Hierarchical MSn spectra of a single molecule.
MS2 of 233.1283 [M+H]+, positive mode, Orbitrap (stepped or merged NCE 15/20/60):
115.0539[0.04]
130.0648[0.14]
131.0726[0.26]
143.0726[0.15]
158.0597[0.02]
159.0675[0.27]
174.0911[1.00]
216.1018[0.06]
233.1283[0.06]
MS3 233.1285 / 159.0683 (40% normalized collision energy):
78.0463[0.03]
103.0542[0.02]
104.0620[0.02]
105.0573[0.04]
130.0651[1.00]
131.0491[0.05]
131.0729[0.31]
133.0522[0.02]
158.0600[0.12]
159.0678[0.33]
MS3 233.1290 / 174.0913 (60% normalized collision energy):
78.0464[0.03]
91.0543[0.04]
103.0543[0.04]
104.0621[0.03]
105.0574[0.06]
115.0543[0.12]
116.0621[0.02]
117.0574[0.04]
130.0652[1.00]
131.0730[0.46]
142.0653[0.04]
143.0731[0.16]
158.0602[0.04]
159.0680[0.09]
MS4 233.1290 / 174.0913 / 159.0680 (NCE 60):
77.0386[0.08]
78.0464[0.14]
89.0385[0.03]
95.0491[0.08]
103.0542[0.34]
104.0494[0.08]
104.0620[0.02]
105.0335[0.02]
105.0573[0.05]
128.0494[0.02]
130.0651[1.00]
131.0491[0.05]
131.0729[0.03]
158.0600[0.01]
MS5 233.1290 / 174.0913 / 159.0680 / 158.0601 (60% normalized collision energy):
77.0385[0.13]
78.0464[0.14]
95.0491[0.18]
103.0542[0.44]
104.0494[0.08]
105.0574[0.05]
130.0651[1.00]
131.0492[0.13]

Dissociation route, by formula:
C13H17N2O2+, minus C3H8NO gives C10H9NO+
C13H17N2O2+, minus C2H5NO gives C11H12NO+, minus CH3 gives C10H9NO+, minus H gives C10H8NO+
FORMULA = C13H16N2O2
CLASS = Indoles and derivatives / Indoles
NP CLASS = Alkaloids > Tryptophan alkaloids
SMILES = COc1ccc2[nH]cc(CCNC(C)=O)c2c1
NAME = Melatonin
